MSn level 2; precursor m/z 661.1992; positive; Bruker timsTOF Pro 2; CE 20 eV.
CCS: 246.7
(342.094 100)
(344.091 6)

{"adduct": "[2M+Na]+", "neutral_mass": "319.1042", "formula": "C17H18FNO2S", "precursor_ion": "C34H36F2N2NaO4S2+"}
